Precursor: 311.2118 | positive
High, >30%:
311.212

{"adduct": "[M+H]+", "candidate_formulas": "C20H26N2O (0.0 ppm), C12H28ClFN6 (-0.9 ppm), C12H30N4O3S (+2.1 ppm), C17H27FN2O2 (-3.7 ppm); 6 CHNOPSFCl formulas within 5 ppm", "formula": "C20H26N2O", "instrument": "Orbitrap ID-X", "collision_energy": "NCE 20"}
